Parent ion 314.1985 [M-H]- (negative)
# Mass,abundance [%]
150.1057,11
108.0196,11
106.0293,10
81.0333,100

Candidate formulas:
C17H25N5O (-0.4 ppm), C12H25F4N5 (+3.7 ppm), C14H26FN5O2 (-4.1 ppm), C11H27F2N5O3 (-7.7 ppm); 11 CHNOPSFCl formulas within 10 ppm
Predicted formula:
C17H25N5O
Can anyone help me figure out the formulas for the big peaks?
108.0196 C4H2N3O-; 81.0333 C5H5O-
SMILES:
CC(C1CC1)n1cc(NC(=O)NCC2CCC(C#N)CC2)cn1
Instrument:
Bruker timsTOF Pro 2
Which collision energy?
40 eV
Collision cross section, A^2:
189.7
